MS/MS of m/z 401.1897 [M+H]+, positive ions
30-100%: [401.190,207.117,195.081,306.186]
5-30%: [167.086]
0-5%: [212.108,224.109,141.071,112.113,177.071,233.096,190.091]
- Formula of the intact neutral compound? C22H28N2O3S
- Exercise: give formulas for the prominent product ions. 306.186 C21H24NO+; 224.109 C15H14NO+; 212.108 C14H14NO+; 195.081 C14H11O+; 167.086 C13H11+; 141.071 C11H9+
- Count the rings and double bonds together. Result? 10
- Can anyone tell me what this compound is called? N-[(2-methanesulfonamidocyclohexyl)methyl]-2-(naphthalen-2-yl)cyclopropane-1-carboxamide
- Give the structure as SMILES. CS(=O)(=O)NC1CCCCC1CNC(=O)C1CC1c1ccc2ccccc2c1
- Which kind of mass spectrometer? Bruker timsTOF Pro 2
- CE: 20 eV
- CCS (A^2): 203.2
